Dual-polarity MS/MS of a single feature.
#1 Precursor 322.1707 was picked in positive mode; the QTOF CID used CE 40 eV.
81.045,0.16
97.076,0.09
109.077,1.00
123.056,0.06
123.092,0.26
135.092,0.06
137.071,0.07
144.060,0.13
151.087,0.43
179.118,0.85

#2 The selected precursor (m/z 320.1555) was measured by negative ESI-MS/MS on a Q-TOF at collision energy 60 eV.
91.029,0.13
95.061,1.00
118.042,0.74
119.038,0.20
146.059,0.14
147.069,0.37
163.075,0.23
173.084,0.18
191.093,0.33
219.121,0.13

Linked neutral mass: 321.1634 from 322.1707 as [M+H]+, 321.1628 from 320.1555 as [M-H]-
Formula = C15H23N5OS
Fragments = from the [M+H]+ precursor, 179.118 C10H15N2O+, 151.087 C8H11N2O+, 123.092 C7H11N2+, 109.077 C6H9N2+, 81.045 C4H5N2+
Smiles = s1nc(C(C)C)nc1NC1CCCOC1c1cnn(CC)c1
